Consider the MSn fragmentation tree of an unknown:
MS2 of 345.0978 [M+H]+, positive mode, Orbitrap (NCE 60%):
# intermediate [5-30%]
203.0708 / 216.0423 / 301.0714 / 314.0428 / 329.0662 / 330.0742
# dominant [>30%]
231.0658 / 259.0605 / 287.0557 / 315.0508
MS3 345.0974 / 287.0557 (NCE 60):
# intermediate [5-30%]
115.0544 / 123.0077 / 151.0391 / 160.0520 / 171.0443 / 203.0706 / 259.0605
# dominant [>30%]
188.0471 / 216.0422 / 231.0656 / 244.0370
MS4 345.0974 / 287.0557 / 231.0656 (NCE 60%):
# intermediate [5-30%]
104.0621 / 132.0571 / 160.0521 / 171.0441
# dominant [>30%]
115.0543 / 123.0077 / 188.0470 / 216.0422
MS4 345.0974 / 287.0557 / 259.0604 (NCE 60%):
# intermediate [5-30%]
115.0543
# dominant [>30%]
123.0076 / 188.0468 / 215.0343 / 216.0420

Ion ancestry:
C18H17O7+, minus C3H6O gives C15H11O6+, minus C2O2 gives C13H11O4+
C18H17O7+, minus C3H6O gives C15H11O6+, minus CO gives C14H11O5+
1. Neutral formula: C18H16O7
2. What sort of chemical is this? Phenylpropanoids and polyketides > Flavonoids > O-methylated flavonoids
3. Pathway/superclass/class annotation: Shikimates and Phenylpropanoids / Flavonoids
4. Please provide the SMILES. COc1cc(O)c2c(=O)c(OC)c(-c3ccc(O)c(OC)c3)oc2c1
5. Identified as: Pachypodol
6. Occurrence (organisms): Pogostemon cablin, Physalis coztomatl, among others
